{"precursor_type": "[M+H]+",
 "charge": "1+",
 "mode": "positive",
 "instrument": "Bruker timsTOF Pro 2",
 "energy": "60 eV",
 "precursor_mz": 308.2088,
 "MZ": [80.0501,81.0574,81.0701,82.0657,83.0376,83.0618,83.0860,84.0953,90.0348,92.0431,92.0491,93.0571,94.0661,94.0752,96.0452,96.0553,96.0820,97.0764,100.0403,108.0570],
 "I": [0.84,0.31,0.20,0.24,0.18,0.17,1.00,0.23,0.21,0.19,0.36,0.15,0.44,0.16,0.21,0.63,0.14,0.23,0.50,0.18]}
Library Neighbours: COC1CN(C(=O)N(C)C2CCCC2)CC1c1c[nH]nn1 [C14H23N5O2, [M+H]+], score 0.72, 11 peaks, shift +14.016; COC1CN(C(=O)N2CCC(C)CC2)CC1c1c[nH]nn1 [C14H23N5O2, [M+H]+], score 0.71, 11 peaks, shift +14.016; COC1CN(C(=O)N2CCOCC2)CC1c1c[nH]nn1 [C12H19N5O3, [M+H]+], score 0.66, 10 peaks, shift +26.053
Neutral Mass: 307.2008
Formula: C15H25N5O2
Fragments: 100.0403 C4H6NO2+, 96.0553 C4H6N3+, 94.0661 C6H8N+, 92.0491 C6H6N+, 83.0860 C6H11+, 82.0657 C5H8N+, 81.0574 C5H7N+, 80.0501 C5H6N+
Smiles: COC1CN(C(=O)N(C)C2CCCCC2)CC1c1c[nH]nn1
